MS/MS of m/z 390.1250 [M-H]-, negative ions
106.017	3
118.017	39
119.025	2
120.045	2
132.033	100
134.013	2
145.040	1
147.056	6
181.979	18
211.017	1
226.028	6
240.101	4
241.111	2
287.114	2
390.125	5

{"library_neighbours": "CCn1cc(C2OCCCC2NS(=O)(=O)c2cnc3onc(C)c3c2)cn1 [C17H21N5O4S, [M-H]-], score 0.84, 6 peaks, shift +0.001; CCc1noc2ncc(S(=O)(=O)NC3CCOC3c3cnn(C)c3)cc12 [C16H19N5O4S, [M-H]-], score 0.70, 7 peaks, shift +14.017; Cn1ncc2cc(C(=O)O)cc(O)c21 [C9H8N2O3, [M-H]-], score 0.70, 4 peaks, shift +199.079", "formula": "C17H21N5O4S", "smiles": "CCc1noc2ncc(S(=O)(=O)NC3CCCOC3c3cnn(C)c3)cc12", "instrument": "Bruker timsTOF Pro 2", "collision_energy": "40 eV", "ccs": "186.2"}
